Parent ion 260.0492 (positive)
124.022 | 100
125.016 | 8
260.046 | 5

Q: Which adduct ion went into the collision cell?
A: [M+H-CH3OH]+
Q: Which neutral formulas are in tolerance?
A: C13H10F5NO (-0.4 ppm), C13H13N3O3S (+1.3 ppm), C12H18ClNO3S (-5.0 ppm); 50 CHNOPSFCl formulas within 10 ppm
Q: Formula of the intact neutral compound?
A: C13H13N3O3S
Q: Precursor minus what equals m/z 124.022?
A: C6H4N2O2
Q: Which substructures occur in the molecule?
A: methoxy, pyridine, thiazole
Q: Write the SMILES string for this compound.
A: COC(C)c1nc(Cn2c(=O)oc3cccnc32)cs1
Q: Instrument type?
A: Bruker timsTOF Pro 2
Q: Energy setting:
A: 20 eV
Q: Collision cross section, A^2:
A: 152.2
